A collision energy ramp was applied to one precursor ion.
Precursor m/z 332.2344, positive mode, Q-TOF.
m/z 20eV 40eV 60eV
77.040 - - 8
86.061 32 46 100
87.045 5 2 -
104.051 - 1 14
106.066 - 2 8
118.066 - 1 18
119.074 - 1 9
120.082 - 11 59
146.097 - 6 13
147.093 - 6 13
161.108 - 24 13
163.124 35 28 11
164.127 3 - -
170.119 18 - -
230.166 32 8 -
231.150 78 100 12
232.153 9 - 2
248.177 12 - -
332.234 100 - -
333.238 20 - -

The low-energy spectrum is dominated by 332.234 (C19H30N3O2+), the high-energy spectrum by 86.061 (C4H8NO+).
Question: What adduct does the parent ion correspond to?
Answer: [M+H]+
Question: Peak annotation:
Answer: 248.177 C14H22N3O+; 231.150 C14H19N2O+; 230.166 C14H20N3+; 170.119 C9H16NO2+; 163.124 C10H15N2+; 161.108 C10H13N2+; 147.093 C9H11N2+; 146.097 C10H12N+
Question: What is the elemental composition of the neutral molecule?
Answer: C19H29N3O2
Question: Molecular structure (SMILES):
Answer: CCCCC(=O)NCCCC(=O)N1CCN(c2ccccc2)CC1
